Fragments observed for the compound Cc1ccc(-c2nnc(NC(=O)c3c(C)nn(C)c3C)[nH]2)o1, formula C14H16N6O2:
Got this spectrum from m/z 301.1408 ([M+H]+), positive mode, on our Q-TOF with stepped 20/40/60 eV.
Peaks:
111.092:47[C6H11N2+] 137.072:100[C7H9N2O+] 191.057:4[C8H7N4O2+] 283.130:11[C14H15N6O+] 301.141:41[C14H17N6O2+]
